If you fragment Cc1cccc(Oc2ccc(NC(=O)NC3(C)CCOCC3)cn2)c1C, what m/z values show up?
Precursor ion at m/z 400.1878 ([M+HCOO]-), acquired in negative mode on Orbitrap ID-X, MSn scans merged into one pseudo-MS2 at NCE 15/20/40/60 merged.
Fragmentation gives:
<mz>44.998</mz><i>2</i>;<mz>108.033</mz><i>100</i> [C5H4N2O-];<mz>213.103</mz><i>81</i> [C13H13N2O-];<mz>354.182</mz><i>24</i> [C20H24N3O3-]
